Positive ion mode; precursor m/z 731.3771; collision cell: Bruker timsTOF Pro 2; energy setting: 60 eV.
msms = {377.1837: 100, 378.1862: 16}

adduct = [2M+Na]+
formula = C21H26N2O3
smiles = COc1ccccc1CCC(=O)NC(CC(=O)N(C)C)c1ccccc1
